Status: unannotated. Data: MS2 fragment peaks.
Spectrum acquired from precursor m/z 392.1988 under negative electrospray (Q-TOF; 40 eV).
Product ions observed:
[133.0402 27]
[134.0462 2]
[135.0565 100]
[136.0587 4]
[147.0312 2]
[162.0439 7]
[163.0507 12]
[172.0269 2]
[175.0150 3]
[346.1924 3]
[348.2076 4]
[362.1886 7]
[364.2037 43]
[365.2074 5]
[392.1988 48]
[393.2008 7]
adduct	[M-H]-
formula	C23H27N3O3
smiles	CC(C(=O)Nc1cccc2c1OCC(=O)N2)N1CCC(Cc2ccccc2)CC1
